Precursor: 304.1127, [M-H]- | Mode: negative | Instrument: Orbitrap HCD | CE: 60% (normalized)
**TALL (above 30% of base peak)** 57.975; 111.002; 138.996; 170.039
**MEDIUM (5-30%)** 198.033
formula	C15H19N3O2S
smiles	Cc1ccccc1CSc1ncc(CO)n1CC(=O)NC
